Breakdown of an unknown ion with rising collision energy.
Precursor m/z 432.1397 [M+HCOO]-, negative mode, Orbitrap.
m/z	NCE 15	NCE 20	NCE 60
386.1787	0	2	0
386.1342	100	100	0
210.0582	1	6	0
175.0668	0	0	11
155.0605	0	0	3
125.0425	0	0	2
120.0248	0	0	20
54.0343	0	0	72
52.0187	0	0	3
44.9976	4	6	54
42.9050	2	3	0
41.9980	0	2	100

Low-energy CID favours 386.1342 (C20H21FN3O2S-), whereas high-energy CID favours 41.9980 (CNO-).
Major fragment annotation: 386.1342 C20H21FN3O2S-, 54.0343 C3H4N-, 41.9980 CNO-. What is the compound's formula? C20H22FN3O2S. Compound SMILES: Cn1nc(-c2ccc(F)cc2)cc1C(=O)NCCC(CCO)c1cccs1.
